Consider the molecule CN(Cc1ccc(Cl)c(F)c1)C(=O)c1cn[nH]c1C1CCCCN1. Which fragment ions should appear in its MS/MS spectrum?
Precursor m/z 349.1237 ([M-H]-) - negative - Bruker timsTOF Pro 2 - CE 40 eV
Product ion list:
strong (>30%): 210.0005 215.0499 349.1252 [C17H19ClFN4O-]
medium (5-30%): 128.9908 [C6H3ClF-] 136.0533 143.0065 [C7H5ClF-] 149.0466 [C6H5N4O-] 176.0832 [C9H10N3O-] 192.0021 198.0126 [C9H6ClFNO-] 200.0385 224.0163 225.0241 230.0736 [C12H9FN3O-] 234.0010 [C11H4ClFN2O-] 239.0400 246.0436 [C12H9ClN3O-] 249.0236 [C12H7ClFN2O-] 251.0268 266.0506 [C12H10ClFN3O-]
CCS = 186.3
